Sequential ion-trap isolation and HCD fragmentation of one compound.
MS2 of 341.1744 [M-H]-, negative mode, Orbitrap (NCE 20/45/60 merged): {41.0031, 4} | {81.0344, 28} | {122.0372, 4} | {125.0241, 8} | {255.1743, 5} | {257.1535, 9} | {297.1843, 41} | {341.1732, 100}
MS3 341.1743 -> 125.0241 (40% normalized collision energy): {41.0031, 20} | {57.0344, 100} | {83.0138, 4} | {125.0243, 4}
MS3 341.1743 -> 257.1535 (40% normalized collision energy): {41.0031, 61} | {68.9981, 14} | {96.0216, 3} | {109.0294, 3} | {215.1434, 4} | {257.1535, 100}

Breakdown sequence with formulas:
C21H25O4- -(C15H20O)-> C6H5O3-
Which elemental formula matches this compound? C21H26O4. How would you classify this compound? Organooxygen compounds / Carbonyl compounds. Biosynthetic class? Polyketides > Phloroglucinols. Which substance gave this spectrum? 9-phenyl-1-(2,4,6-trihydroxyphenyl)nonan-1-one. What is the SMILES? O=C(CCCCCCCCc1ccccc1)c1c(O)cc(O)cc1O. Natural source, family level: Myristicaceae.
